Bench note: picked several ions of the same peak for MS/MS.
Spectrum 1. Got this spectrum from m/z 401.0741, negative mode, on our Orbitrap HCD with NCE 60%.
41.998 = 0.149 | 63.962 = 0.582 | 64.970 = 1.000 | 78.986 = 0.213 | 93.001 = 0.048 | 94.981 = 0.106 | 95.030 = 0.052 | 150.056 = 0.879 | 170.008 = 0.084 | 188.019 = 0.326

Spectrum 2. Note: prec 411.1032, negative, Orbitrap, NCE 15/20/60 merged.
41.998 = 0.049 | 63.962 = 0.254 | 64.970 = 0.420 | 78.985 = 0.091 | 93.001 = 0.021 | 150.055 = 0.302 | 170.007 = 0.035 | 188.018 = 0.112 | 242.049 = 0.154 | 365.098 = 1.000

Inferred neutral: 366.1047 from 401.0741 as [M+Cl]-, 366.1050 from 411.1032 as [M+HCOO]-
{"formula": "C17H19FN2O4S", "fragments": "from the [M+HCOO]- precursor, 365.098 C17H18FN2O4S-; 242.049 C10H12NO4S-; 150.055 C8H8NO2-; 64.970 HO2S-; 63.962 O2S-", "smiles": "COc1cccc(C(=O)NCCS(=O)(=O)NCc2ccc(F)cc2)c1"}
